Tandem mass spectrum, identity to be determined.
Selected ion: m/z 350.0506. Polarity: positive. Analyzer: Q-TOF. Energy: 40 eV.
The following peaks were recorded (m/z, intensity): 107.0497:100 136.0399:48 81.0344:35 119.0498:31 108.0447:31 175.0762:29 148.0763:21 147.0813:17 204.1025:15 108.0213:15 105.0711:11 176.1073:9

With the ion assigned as [M+H]+, the free molecule has mass 350.0506 - 1.0073 = 349.0433.
The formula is C15H16BrN3O2 (+2.1 ppm, RDBE 9).
The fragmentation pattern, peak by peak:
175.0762 C11H11O2+, loss of C4H6BrN3
136.0399 C7H6NO2+, loss of C8H11BrN2
108.0447 C6H6NO+, loss of C9H11BrN2O
107.0497 C7H7O+, loss of C8H10BrN3O
81.0344 C5H5O+, loss of C10H12BrN3O
Each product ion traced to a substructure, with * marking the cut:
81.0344 *Cc1ccc(*)o1
Confirmed: N1(C(=O)c2ccc(Cn3cc(Br)cn3)o2)CCC12CCC2 (C15H16BrN3O2).
